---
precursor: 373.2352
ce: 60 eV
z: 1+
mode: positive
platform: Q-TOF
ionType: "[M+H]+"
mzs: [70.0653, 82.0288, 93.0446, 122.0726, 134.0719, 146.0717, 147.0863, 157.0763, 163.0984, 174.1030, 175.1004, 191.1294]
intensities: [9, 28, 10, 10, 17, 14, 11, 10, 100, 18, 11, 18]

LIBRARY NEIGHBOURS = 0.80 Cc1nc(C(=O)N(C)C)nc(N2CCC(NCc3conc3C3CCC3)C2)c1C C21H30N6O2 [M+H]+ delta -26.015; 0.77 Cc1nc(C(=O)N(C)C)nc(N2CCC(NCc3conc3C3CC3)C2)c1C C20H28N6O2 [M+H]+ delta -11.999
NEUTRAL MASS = 372.2274
FORMULA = C19H28N6O2
PRECURSOR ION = C19H29N6O2+
SMILES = CCc1nocc1CNC1CCN(c2nc(C(=O)N(C)C)nc(C)c2C)C1
